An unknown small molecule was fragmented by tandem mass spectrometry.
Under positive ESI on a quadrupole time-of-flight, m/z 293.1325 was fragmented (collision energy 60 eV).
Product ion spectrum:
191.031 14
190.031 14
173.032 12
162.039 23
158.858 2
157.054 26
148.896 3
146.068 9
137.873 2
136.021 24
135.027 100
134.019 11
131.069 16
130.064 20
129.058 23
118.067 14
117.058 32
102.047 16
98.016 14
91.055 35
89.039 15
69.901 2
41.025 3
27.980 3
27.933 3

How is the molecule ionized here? [M+H]+. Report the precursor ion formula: C15H21N2O2S+. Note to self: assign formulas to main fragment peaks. 190.031 C10H8NOS+, 162.039 C9H8NS+. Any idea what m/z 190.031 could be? C10H8NOS+. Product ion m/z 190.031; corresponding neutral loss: C5H13NO. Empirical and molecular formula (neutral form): C15H20N2O2S. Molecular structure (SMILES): Cc1ccc(-c2c[nH]cc2C(=O)NC(CO)C(C)C)s1. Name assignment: N-[(2S)-1-hydroxy-3-methylbutan-2-yl]-4-(5-methylthiophen-2-yl)-1H-pyrrole-3-carboxamide.
